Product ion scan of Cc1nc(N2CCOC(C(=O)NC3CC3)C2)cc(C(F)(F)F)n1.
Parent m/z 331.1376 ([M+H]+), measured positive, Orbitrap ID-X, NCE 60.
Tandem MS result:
58.0649	9	C3H8N+
86.0597	21	C4H8NO+
137.0319	21
143.0414	16	C6H5F2N2+
161.0319	20	C6H4F3N2+
163.0476	34	C6H6F3N2+
175.0678	12
177.0634	34
190.0585	88	C7H7F3N3+
191.0663	16
202.0586	21	C8H7F3N3+
202.0788	10	C8H10F2N3O+
203.0427	12	C8H6F3N2O+
204.0743	100	C8H9F3N3+
205.0584	9	C8H8F3N2O+
217.0823	8
218.0900	55	C9H11F3N3+
228.0745	11	C10H9F3N3+
246.0849	88	C10H11F3N3O+
331.1380	11	C14H18F3N4O2+
